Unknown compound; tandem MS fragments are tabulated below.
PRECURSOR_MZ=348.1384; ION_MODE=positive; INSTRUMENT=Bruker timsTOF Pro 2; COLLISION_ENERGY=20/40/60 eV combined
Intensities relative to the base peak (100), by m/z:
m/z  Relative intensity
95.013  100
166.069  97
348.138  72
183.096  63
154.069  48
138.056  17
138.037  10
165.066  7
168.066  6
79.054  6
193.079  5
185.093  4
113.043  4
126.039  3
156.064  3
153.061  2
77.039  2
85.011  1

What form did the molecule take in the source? [M+H]+
Elemental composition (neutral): C17H21N3O3S
Molecular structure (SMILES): CC(NC(=O)c1ccoc1)C(=O)NCCc1nc2c(s1)CCCC2
